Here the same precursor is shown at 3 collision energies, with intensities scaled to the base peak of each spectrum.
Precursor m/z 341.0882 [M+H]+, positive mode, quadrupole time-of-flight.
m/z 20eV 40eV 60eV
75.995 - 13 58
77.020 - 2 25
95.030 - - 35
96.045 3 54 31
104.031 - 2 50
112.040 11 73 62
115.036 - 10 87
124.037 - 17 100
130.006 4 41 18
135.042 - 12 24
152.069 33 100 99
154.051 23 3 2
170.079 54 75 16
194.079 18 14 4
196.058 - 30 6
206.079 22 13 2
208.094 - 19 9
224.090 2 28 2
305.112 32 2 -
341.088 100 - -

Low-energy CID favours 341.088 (C13H17ClF3N2O3+), whereas high-energy CID favours 124.037 (C4H5F3N+).
fragments: 305.112 C13H16F3N2O3+, 224.090 C9H13F3NO2+, 208.094 C9H13F3NO+, 206.079 C9H11F3NO+, 196.058 C7H9F3NO2+, 194.079 C8H11F3NO+, 170.079 C6H11F3NO+, 152.069 C6H9F3N+
formula: C13H16ClF3N2O3
smiles: C1(O)(C(F)(F)F)CCCN(C(=O)CCc2c(C)noc2Cl)C1
name: 3-(5-chloro-3-methyl-1,2-oxazol-4-yl)-1-[3-hydroxy-3-(trifluoromethyl)piperidin-1-yl]propan-1-one
